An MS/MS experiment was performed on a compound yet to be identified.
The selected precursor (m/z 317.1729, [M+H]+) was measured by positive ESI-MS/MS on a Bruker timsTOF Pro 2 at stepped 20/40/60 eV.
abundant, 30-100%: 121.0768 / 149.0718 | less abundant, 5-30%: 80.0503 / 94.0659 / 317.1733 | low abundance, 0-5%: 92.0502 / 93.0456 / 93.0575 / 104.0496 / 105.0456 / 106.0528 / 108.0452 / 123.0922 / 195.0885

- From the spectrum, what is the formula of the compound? C15H20N6O2
- Predicted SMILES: n1c(C2CC2)c(C(=O)N2CCCC(c3nc(=O)[nH][nH]3)C2)cn1C
- Best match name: 5-[1-(3-cyclopropyl-1-methyl-1H-pyrazole-4-carbonyl)piperidin-3-yl]-2,3-dihydro-1H-1,2,4-triazol-3-one
